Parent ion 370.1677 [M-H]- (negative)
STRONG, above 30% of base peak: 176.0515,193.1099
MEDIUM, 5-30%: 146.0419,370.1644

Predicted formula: C19H22FN5O2
Which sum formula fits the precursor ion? C19H21FN5O2-
Label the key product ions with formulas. 193.1099 C9H13N4O-, 176.0515 C10H7FNO-, 146.0419 C9H5FN-
Which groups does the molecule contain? methoxy; urea; benzene ring; piperazine; pyrimidine; aryl fluoride
Enter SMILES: COc1ccnc(N2CCN(C(=O)NC3CC3c3ccc(F)cc3)CC2)n1
Which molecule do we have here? N-[(1R,2S)-2-(4-fluorophenyl)cyclopropyl]-4-(4-methoxypyrimidin-2-yl)piperazine-1-carboxamide
Which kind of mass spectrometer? Bruker timsTOF Pro 2
Which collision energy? stepped 20/40 eV
Collision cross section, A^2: 193.9
